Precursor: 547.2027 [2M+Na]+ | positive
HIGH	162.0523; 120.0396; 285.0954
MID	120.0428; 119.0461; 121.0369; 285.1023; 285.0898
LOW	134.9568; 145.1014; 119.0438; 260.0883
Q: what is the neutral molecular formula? C12H14N4O3
Annotate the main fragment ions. 285.0954 C12H14N4NaO3+; 119.0461 C6H8NaO+
Name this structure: 2-(2-methoxyphenoxy)-N-(5-methyl-1H-1,2,4-triazol-3-yl)acetamide
Please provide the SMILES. COc1ccccc1OCC(=O)Nc1n[nH]c(C)n1
Instrument: Bruker timsTOF Pro 2
Energy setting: 60 eV
CCS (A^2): 239.2
